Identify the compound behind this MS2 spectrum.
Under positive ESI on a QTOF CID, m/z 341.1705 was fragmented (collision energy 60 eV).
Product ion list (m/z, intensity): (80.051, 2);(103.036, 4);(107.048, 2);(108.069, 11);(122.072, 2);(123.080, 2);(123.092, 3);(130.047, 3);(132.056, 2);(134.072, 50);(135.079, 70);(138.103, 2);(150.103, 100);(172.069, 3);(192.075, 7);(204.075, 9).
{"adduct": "[M+H]+", "formula": "C15H19F3N6", "smiles": "CC(C)c1cc(NCc2nnc3n2CCC(C(F)(F)F)C3)ncn1"}
